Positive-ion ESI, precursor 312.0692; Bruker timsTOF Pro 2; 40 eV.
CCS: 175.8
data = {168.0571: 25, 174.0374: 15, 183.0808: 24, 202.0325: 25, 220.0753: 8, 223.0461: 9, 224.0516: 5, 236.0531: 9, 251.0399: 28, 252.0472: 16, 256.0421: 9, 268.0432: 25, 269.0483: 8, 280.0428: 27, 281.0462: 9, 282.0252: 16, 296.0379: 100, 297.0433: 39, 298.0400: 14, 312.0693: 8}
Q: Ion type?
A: [M+H]+
Q: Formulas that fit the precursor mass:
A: C15H7F2N5O (+0.2 ppm), C17H13NO3S (+1.0 ppm), C8H18N5O2PS2 (-6.5 ppm), C9H12ClF2N5O3 (+7.2 ppm); 57 CHNOPSFCl formulas within 10 ppm
Q: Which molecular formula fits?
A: C17H13NO3S
Q: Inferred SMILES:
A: c1(C=Cc2ncc(C(=O)O)s2)ccc(OC)c2ccccc12
